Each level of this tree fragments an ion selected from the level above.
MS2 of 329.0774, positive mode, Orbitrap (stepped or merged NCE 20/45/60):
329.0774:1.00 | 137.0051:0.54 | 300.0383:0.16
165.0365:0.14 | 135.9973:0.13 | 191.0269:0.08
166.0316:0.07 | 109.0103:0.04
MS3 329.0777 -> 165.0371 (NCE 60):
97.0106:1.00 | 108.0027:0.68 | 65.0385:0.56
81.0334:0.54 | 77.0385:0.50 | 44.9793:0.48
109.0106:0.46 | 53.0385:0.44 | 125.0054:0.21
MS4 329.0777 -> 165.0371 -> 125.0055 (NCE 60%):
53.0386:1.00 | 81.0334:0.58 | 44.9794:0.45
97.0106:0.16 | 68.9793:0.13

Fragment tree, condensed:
C17H17N2OS2+ -(C8H8N2S)-> C9H9OS+ -(C3H4)-> C6H5OS+
adduct	[M+H]+
formula	C17H16N2OS2
smiles	CCSc1cccc(C(=O)Nc2ccc3nc(C)sc3c2)c1
